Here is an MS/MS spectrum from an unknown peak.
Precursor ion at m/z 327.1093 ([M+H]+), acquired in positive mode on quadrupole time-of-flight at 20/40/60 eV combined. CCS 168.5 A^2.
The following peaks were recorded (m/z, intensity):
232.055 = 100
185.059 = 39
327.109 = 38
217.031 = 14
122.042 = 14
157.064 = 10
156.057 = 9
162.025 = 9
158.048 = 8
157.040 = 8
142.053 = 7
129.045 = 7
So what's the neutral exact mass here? 326.1013
Give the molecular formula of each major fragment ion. 232.055 C11H10N3OS+, 185.059 C10H7N3O+, 122.042 C4H6F2NO+
What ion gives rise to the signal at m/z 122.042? C4H6F2NO+
Neutral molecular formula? C14H16F2N4OS
Deduced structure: CSc1cnn(-c2ccccc2)c1NC(=O)N(C)CC(F)F
